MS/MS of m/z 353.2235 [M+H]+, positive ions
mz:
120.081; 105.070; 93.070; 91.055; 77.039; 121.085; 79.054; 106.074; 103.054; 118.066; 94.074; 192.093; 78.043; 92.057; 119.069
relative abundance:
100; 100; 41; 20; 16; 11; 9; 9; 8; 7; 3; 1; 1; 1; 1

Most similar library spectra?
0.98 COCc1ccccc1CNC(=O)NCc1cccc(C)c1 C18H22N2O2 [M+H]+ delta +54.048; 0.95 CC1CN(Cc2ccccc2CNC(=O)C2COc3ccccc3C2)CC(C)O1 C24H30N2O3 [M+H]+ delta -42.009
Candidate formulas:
C22H28N2O2 (+3.3 ppm), C17H34FO4P (-4.7 ppm), C15H25FN8O (+7.6 ppm); 30 CHNOPSFCl formulas within 10 ppm
State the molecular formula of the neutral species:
C22H28N2O2
Annotated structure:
Cc1ccccc1CC(=O)NCc1ccccc1CN1CCC(O)CC1
Which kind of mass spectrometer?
Bruker timsTOF Pro 2
CE:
60 eV
Collision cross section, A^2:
185.8
